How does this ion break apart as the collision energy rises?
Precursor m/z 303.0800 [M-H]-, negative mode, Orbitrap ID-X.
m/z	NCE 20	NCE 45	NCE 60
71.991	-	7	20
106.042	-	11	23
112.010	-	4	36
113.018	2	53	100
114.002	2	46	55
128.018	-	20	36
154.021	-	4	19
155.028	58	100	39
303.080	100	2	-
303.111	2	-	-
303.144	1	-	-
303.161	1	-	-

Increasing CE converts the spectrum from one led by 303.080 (C15H15N2O3S-) to one led by 113.018 (C4H5N2S-).
FORMULA	C15H16N2O3S
SMILES	COc1ccc(CC(=O)Nc2nc(C)c(C(C)=O)s2)cc1
